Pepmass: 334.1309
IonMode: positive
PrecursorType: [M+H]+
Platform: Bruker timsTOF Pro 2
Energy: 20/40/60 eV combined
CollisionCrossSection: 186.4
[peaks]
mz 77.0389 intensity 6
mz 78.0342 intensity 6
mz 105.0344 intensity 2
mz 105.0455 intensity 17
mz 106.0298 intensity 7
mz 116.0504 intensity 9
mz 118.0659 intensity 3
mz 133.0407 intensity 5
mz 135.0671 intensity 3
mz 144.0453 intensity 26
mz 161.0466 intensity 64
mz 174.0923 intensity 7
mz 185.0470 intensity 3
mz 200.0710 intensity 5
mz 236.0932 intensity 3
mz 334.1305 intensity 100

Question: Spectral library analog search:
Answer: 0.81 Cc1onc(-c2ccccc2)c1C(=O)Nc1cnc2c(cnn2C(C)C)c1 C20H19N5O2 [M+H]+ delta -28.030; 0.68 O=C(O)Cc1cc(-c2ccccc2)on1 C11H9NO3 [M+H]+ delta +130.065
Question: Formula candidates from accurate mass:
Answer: C12H25F2NO3S2 (-2.3 ppm), C18H15N5O2 (+3.1 ppm), C10H19N7O4S (+5.1 ppm), C13H23F4NS2 (+8.5 ppm); 56 CHNOPSFCl formulas within 10 ppm
Question: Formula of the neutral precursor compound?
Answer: C18H15N5O2
Question: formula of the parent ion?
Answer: C18H16N5O2+
Question: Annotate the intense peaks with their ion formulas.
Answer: 161.0466 C7H5N4O+; 144.0453 C9H6NO+; 116.0504 C8H6N+
Question: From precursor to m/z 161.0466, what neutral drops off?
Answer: C11H11NO
Question: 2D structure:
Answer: CCc1onc(-c2ccccc2)c1C(=O)Nc1ccc2[nH]nnc2c1
